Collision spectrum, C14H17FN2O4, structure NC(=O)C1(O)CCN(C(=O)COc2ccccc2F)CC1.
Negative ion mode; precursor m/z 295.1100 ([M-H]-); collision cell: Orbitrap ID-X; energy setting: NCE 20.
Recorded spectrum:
intense (over 30%): 111.0246 [C6H4FO-]	295.1096 [C14H16FN2O4-]	168.0460. moderate (5 to 30%): 148.0398 [C8H6NO2-]	143.0820 [C6H11N2O2-]. faint (up to 5%): 183.0768 [C8H11N2O3-]	120.0450 [C7H6NO-].
